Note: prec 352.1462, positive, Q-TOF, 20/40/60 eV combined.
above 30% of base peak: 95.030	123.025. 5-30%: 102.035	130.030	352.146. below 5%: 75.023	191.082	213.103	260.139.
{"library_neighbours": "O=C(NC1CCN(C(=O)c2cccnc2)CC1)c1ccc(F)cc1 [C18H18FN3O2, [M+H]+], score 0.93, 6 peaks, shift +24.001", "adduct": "[M+H]+", "neutral_mass": "351.1383", "candidate_formulas": "C20H18FN3O2 (+1.8 ppm), C19H23ClFNO2 (-3.4 ppm), C9H24ClF2N7OS (-8.7 ppm); 69 CHNOPSFCl formulas within 10 ppm", "formula": "C20H18FN3O2", "smiles": "N#Cc1cccc(C(=O)N2CCC(NC(=O)c3ccc(F)cc3)CC2)c1", "name": "N-[1-(3-cyanobenzoyl)piperidin-4-yl]-4-fluorobenzamide"}
